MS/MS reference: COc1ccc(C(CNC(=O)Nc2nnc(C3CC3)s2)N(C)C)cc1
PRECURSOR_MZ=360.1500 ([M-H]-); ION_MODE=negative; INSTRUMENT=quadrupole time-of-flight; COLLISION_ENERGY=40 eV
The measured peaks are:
peak_mz = 72.9868,140.0288
RelativeIntensity = 353,999
